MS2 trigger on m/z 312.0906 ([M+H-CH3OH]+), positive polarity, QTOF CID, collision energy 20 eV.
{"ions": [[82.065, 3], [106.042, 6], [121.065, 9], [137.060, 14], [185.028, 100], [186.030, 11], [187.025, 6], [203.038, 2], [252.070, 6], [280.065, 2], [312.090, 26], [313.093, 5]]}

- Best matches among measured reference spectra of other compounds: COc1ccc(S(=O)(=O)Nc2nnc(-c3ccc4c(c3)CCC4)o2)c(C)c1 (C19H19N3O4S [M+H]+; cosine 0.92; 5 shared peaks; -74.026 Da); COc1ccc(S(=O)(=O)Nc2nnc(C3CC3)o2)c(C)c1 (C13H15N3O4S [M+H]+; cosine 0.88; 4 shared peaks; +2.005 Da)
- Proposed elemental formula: C15H21NO6S
- Resolved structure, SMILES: COCc1ccc(OC)c(S(=O)(=O)N2CCCCC2C(=O)O)c1
